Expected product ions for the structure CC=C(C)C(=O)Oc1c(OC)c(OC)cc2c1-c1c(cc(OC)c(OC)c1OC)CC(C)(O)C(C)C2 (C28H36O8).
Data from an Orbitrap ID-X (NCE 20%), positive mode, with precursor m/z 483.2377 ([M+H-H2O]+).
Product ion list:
30-100%: [83.049 [C5H7O+]]
5-30%: [55.054 [C4H7+]]
0-5%: [401.196 [C23H29O6+] 483.237 [C28H35O7+]]
